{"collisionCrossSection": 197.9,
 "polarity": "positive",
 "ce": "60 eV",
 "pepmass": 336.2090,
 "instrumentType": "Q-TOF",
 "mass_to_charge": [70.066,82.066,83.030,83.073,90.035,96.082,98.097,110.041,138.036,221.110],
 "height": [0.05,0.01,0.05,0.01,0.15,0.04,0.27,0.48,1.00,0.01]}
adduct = [M+H]+
neutral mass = 335.2009
fragments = 138.036 C7H5FNO+; 110.041 C6H5FN+; 98.097 C6H12N+; 96.082 C6H10N+; 70.066 C4H8N+
formula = C18H26FN3O2
groups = amide, tertiary amine, benzene ring, piperidine, aryl fluoride
smiles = CC(C)CC(=O)Nc1ccc(C(=O)NC2CCCN(C)C2)cc1F
